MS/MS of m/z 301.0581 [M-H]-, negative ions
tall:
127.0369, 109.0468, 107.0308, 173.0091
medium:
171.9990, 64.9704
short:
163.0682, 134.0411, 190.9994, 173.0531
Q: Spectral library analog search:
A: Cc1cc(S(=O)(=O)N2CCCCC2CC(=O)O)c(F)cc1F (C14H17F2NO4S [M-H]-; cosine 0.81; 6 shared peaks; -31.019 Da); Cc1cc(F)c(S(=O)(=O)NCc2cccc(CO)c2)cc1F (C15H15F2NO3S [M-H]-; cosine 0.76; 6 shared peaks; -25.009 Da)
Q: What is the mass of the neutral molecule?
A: 302.0649
Q: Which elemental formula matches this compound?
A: C11H12F2N4O2S
Q: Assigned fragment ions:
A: 190.9994 C7H5F2O2S-; 173.0091 C7H6FO2S-; 127.0369 C7H5F2-; 107.0308 C7H4F-; 64.9704 HO2S-
Q: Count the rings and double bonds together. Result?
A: 7
Q: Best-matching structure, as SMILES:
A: Cc1cc(S(=O)(=O)NCc2nncn2C)c(F)cc1F
Q: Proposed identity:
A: 2,4-difluoro-5-methyl-N-[(4-methyl-4H-1,2,4-triazol-3-yl)methyl]benzene-1-sulfonamide
Q: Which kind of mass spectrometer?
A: Bruker timsTOF Pro 2
Q: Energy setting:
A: 40 eV
Q: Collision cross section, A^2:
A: 163.7
